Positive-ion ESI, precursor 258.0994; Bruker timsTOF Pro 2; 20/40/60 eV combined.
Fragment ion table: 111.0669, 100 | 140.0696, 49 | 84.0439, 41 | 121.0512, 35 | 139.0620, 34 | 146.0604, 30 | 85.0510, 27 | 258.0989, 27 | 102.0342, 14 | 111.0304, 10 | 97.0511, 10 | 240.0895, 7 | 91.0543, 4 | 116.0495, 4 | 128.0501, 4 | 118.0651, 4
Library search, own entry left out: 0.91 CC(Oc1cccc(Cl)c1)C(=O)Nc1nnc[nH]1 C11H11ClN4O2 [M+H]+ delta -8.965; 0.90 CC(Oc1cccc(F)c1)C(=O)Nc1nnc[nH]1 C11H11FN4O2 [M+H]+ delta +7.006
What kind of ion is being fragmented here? [M+H]+
Formulas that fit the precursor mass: C12H11N5O2 (+3.3 ppm), C12H19NOS2 (+5.1 ppm), C11H15NO6 (+8.5 ppm); 19 CHNOPSFCl formulas within 10 ppm
Q: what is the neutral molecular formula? C12H11N5O2
Give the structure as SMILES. CC(Oc1ccc(C#N)cc1)C(=O)Nc1nnc[nH]1
